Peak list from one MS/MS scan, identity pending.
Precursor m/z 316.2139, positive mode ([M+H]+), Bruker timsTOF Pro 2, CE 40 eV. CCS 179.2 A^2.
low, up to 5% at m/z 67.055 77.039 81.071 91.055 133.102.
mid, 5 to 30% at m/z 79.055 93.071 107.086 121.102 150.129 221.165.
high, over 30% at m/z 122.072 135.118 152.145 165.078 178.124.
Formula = C17H25N5O
Smiles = O=C(NCCNc1ncccn1)N1CC2CC3CC(C2)CC1C3
Name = N-{2-[(pyrimidin-2-yl)amino]ethyl}-4-azatricyclo[4.3.1.1,3,8]undecane-4-carboxamide
